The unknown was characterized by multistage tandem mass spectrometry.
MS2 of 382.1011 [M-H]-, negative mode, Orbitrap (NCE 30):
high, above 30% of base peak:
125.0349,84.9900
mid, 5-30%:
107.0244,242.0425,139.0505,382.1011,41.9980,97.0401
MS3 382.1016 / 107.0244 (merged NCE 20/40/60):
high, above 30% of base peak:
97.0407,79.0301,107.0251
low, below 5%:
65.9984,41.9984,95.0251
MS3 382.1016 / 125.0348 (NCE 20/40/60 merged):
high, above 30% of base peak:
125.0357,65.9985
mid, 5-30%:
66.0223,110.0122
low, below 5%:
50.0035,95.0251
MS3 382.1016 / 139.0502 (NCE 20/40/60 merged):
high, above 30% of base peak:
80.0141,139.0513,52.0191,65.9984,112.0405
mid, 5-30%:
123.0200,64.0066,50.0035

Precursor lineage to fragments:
C17H15F3N3O4-, minus C12H12F3NO3 gives C5H3N2O-
C17H15F3N3O4-, minus C12H10F3NO2 gives C5H5N2O2-
Q: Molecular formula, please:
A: C17H16F3N3O4
Q: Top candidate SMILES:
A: COC(=O)c1cnn(CC(=O)NC2(c3ccc(OC(F)(F)F)cc3)CC2)c1
